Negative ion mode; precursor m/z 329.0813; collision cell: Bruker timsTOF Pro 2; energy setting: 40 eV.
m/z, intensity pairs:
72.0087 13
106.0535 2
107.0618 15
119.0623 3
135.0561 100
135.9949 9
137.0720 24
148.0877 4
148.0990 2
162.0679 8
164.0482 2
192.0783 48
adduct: [M-H]-
neutral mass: 330.0884
precursor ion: C16H14ClN4O2-
fragments: 192.0783 C9H10N3O2-; 137.0720 C7H9N2O-; 135.0561 C7H7N2O-
formula: C16H15ClN4O2
rdbe: 11
groups: amide; nitrile; benzene ring; pyrazole; aryl chloride
smiles: N#Cc1ccc(Cl)c(C(=O)NCC2CCOC2c2cn[nH]c2)c1
